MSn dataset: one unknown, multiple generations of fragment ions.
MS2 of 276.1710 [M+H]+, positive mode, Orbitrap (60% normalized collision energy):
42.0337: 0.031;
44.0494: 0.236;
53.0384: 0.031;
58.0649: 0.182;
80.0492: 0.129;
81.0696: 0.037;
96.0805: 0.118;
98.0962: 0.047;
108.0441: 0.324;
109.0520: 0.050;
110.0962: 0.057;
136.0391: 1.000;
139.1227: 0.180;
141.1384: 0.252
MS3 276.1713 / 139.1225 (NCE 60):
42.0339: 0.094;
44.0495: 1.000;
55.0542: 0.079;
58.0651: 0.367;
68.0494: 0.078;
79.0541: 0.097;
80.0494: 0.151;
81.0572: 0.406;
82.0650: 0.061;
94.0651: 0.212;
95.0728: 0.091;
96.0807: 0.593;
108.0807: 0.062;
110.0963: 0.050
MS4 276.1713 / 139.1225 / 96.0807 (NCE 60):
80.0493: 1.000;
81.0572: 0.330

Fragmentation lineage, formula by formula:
C15H22N3O2+, minus C7H7NO2 gives C8H15N2+, minus C2H5N gives C6H10N+
Question: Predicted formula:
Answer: C15H21N3O2
Question: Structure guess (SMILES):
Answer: CN1CC2CN(C(=O)Cc3cncc(O)c3)CC2(C)C1
Question: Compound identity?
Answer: rac-1-[(3aR,6aS)-3a,5-dimethyl-octahydropyrrolo[3,4-c]pyrrol-2-yl]-2-(5-hydroxypyridin-3-yl)ethan-1-one
